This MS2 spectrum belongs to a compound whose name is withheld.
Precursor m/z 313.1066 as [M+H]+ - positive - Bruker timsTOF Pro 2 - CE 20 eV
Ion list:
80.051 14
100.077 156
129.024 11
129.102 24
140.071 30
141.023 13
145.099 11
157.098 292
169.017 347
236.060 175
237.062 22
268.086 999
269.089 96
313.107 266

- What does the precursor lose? CH3NO (formamide (or NH3 + CO)) to 268.086
- What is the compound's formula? C13H17ClN4O3
- Structural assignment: COC1CC(C(N)=O)N(CC(=O)Nc2ccc(Cl)cn2)C1
- What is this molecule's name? (2S,4S)-1-{[(5-chloropyridin-2-yl)carbamoyl]methyl}-4-methoxypyrrolidine-2-carboxamide
